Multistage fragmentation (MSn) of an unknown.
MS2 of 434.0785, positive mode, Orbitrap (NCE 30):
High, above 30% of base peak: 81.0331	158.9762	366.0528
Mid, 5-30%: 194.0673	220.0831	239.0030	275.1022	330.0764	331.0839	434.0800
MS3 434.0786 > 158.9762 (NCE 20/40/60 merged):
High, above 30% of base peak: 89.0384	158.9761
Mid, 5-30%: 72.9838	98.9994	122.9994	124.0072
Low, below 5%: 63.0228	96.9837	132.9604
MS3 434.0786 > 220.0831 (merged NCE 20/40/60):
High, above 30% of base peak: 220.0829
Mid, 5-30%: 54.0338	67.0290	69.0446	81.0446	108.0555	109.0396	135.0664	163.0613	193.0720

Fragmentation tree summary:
C19H18Cl2N5O3+ -(C12H13N5O3)-> C7H5Cl2+
C19H18Cl2N5O3+ -(C10H8Cl2O)-> C9H10N5O2+
Adduct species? [M+H]+
Candidate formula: C19H17Cl2N5O3
Suggested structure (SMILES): Cn1c(=O)c2c(nc(NCc3ccco3)n2Cc2ccc(Cl)cc2Cl)n(C)c1=O
